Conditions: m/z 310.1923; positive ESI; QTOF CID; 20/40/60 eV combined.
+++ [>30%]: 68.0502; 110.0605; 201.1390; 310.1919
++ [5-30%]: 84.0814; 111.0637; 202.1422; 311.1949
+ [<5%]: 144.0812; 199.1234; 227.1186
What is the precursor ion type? [M+H]+. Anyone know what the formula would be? C19H23N3O. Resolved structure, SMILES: Cc1noc(C)c1CN1CCC(c2c[nH]c3ccccc23)CC1. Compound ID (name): 3-{1-[(3,5-dimethyl-1,2-oxazol-4-yl)methyl]piperidin-4-yl}-1H-indole.
